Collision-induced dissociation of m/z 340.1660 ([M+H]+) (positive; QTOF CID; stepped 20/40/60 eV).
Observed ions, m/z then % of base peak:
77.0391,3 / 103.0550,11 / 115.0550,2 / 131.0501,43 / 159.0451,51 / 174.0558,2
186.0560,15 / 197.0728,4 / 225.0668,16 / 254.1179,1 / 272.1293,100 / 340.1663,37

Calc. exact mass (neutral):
339.1583
Precursor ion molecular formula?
C19H22N3O3+
What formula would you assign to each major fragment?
272.1293 C16H18NO3+; 225.0668 C13H9N2O2+; 186.0560 C11H8NO2+; 159.0451 C10H7O2+; 131.0501 C9H7O+
Determine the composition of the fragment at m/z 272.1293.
C16H18NO3+
What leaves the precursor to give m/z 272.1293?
C3H4N2
Class-specific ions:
77.0391 = phenyl
Anyone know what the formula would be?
C19H21N3O3
Number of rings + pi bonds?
11
Structural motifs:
amide; alcohol; benzene ring; piperidine; furan; pyrazole
What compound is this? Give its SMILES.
C1C(O)CCN(C(=O)c2oc3ccccc3c2Cn2cccn2)C1C
Which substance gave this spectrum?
(2S,4S)-2-methyl-1-{3-[(1H-pyrazol-1-yl)methyl]-1-benzofuran-2-carbonyl}piperidin-4-ol
